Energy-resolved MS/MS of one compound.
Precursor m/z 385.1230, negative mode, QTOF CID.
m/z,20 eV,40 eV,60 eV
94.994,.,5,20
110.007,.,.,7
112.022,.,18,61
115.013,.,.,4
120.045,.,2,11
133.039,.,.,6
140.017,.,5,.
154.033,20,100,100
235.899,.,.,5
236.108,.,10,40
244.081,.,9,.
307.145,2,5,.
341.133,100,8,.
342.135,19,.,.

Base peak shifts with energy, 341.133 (C19H21N2O2S-) first, then 154.033 (C7H8NOS-) at the top of the ramp.
What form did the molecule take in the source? [M-H]-
Interpreted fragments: 341.133 C19H21N2O2S-; 154.033 C7H8NOS-; 112.022 C5H6NS-; 94.994 C5H3S-
Elemental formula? C20H22N2O4S
Best-matching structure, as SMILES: CC(=O)NCc1ccc(C(=O)N2CCC(C(=O)O)(c3ccccc3)CC2)s1
Best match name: 1-[5-(acetamidomethyl)thiophene-2-carbonyl]-4-phenylpiperidine-4-carboxylic acid
